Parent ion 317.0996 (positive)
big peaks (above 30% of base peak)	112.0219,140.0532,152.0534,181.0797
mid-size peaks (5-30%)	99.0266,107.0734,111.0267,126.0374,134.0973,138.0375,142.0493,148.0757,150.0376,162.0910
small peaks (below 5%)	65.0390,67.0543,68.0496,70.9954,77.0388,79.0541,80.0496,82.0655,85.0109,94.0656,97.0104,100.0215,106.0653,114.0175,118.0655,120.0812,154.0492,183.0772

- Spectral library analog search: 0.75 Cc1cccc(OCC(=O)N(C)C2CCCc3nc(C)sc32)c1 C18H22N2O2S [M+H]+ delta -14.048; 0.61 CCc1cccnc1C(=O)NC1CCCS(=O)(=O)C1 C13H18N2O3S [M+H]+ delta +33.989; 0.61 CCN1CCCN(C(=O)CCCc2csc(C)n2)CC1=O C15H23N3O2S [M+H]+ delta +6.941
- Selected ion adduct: [M+H]+
- Formula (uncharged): C13H20N2O3S2
- Annotate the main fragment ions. 181.0797 C9H13N2S+, 152.0534 C8H10NS+, 140.0532 C7H10NS+, 112.0219 C5H6NS+, 107.0734 C7H9N+
- What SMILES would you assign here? Cc1nc2c(s1)C(N(C)C(=O)C(C)S(C)(=O)=O)CCC2
- MS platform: Bruker timsTOF Pro 2
- Collision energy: 60 eV
- CCS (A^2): 169.1
